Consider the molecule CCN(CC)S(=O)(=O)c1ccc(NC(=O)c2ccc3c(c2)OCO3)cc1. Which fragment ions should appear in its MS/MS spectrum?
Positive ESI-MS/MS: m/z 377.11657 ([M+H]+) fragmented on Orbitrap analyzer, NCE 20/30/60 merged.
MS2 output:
<peaks>
65.03820 5.6 (C5H5+)
72.08053 17.0 (C4H10N+)
74.09617 6.3 (C4H12N+)
149.02301 100.0 (C8H5O3+)
240.06528 13.4 (C14H10NO3+)
304.02716 57.2 (C14H10NO5S+)
377.11579 10.8 (C18H21N2O5S+)
</peaks>
